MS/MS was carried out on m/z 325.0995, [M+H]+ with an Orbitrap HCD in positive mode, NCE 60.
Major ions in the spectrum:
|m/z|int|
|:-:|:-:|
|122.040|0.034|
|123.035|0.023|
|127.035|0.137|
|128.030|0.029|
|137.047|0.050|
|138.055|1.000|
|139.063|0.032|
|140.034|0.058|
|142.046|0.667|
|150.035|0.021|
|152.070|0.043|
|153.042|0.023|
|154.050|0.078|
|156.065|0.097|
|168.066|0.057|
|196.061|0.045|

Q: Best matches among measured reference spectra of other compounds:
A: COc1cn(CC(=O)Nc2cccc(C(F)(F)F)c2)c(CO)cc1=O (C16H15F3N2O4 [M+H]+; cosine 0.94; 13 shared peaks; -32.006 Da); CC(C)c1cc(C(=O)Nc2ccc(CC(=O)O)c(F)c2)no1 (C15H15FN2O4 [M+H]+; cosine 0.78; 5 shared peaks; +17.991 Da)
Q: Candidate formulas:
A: C15H14F2N2O4 (+0.2 ppm), C16H18FO4P (-1.4 ppm), C17H18ClFO3 (-1.9 ppm), C11H21N2O5PS (+4.1 ppm); 38 CHNOPSFCl formulas within 5 ppm
Q: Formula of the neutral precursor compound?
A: C15H14F2N2O4
Q: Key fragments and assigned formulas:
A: 156.065 C7H10NO3+; 154.050 C7H8NO3+; 142.046 C7H6F2N+; 140.034 C6H6NO3+; 138.055 C7H8NO2+
Q: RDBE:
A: 9
Q: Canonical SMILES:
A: COc1cn(CC(=O)Nc2ccc(F)cc2F)c(CO)cc1=O
